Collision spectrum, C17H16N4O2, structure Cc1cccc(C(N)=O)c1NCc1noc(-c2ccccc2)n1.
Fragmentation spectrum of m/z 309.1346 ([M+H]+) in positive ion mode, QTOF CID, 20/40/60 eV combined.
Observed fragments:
77.0393,0.259 <C6H5+>
91.0547,0.388 <C7H7+>
105.0339,1.000 <C7H5O+>
116.0500,0.029 <C8H6N+>
117.0577,0.051 <C8H7N+>
118.0657,0.122 <C8H8N+>
119.0496,0.079 <C8H7O+>
146.0607,0.708 <C9H8NO+>
161.0714,0.034 <C9H9N2O+>
163.0871,0.049 <C9H11N2O+>
170.0717,0.021 <C10H8N3+>
264.1137,0.095 <C16H14N3O+>
265.1087,0.021 <C15H13N4O+>
292.1085,0.730 <C17H14N3O2+>
